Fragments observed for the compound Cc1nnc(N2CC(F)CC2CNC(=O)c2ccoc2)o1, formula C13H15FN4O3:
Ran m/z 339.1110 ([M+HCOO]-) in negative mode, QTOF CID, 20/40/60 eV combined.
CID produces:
273.099:100 231.090:25 110.025:16 150.068:6 210.097:3 108.056:3 93.036:2 93.046:2 216.082:2 135.017:2 214.076:2 201.067:2
CCS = 175.9
